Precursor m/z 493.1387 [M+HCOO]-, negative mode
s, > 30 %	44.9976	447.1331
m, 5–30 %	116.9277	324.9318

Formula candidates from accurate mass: C18H22Cl2N10 (-0.2 ppm), C21H25FN4O2S2 (+0.4 ppm), C19H32Cl2F2O3S (-2.7 ppm), C21H34ClO2PS2 (-4.8 ppm); 131 CHNOPSFCl formulas within 5 ppm
Formula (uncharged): C21H25FN4O2S2
Proper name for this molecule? 1-{[4-(3,4-DIMETHYL-1H-PYRAZOL-5-YL)-2,5-DIMETHYLTHIOPHEN-3-YL]SULFONYL}-4-(2-FLUOROPHENYL)PIPERAZINE
Suggested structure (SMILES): Cc1[nH]nc(-c2c(C)sc(C)c2S(=O)(=O)N2CCN(c3ccccc3F)CC2)c1C
Instrument: Orbitrap ID-X
Which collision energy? 15% (normalized)
